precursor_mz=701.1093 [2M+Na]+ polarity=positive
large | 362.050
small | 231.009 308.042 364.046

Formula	C15H17NO4S2
Fragments	362.050 C15H17NNaO4S2+
Name	methyl 3-(piperidine-1-sulfonyl)-1-benzothiophene-2-carboxylate
Smiles	COC(=O)c1sc2ccccc2c1S(=O)(=O)N1CCCCC1
Instrument	Bruker timsTOF Pro 2
Collision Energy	60 eV
Ccs	244.6
